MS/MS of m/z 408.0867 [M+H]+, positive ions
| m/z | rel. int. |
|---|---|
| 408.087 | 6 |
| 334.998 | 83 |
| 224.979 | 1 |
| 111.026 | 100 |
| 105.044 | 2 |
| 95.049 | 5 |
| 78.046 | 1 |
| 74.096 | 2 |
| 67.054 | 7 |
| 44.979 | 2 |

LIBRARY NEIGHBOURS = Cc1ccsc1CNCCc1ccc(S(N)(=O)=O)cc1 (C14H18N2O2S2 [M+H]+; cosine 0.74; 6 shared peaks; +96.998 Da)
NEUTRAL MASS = 407.0796
FORMULA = C18H21N3O2S3
FRAGMENTS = 334.998 C14H11N2O2S3+, 111.026 C6H7S+, 95.049 C6H7O+
NEUTRAL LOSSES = C4H11N (diethylamine) to 334.998
GROUPS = amide, thioether, thiophene, pyrimidine
SMILES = CCN(CC)C(=O)CSc1nc2ccsc2c(=O)n1CCc1cccs1
INSTRUMENT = Orbitrap ID-X
COLLISION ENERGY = merged NCE 15/20/60
